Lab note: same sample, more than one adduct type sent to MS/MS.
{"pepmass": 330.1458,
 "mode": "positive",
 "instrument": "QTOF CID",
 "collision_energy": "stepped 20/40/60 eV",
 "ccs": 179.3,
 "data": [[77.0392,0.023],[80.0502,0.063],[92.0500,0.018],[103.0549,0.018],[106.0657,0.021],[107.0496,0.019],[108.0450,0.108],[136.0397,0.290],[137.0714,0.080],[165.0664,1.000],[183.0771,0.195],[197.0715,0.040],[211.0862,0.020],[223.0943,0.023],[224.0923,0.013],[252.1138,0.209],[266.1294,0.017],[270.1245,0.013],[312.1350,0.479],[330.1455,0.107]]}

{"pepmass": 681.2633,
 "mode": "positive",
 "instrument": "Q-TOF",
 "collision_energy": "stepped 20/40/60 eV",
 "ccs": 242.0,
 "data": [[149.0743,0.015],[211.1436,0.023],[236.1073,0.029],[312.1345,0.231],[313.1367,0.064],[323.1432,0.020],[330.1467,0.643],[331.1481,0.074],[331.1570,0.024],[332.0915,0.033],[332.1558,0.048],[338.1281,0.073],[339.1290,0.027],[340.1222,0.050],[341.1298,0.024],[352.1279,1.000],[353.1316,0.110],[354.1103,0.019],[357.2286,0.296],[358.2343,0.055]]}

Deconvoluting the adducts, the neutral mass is 329.1385 from 330.1458 as [M+H]+, 329.1370 from 681.2633 as [2M+Na]+.
Anyone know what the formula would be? C17H19N3O4. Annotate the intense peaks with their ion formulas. from the [M+H]+ precursor, 312.1350 C17H18N3O3+; 252.1138 C15H14N3O+; 165.0664 C8H9N2O2+; 136.0397 C7H6NO2+; 108.0450 C6H6NO+. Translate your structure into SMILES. c1(C(=O)Nc2ccc(CCC(=O)O)cc2)c(C)c(C)nn(C)c1=O. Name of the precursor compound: 3-[4-(2,5,6-trimethyl-3-oxo-2,3-dihydropyridazine-4-amido)phenyl]propanoic acid.
